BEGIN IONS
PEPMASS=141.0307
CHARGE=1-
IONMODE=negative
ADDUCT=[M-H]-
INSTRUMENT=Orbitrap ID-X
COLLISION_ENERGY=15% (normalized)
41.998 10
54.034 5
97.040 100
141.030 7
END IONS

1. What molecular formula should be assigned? C5H6N2O3
2. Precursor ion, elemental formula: C5H5N2O3-
3. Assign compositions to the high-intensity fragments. 97.040 C4H5N2O-; 41.998 CNO-
4. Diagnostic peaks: 41.998 = cyanate
5. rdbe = 4
6. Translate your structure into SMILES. Cn1c(C(=O)O)c[nH]c1=O
